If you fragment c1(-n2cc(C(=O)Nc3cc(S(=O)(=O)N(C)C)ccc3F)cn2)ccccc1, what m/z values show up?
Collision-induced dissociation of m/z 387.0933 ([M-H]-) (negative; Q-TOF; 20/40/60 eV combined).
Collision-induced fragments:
340.0761(100%) <C17H14N3O3S->; 232.0642(70%); 259.0757(14%); 367.0865(12%) <C18H15N4O3S->; 141.0461(11%) <C9H5N2->; 168.0573(5%) <C10H6N3->; 387.0936(3%) <C18H16FN4O3S->
CCS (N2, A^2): 199.6
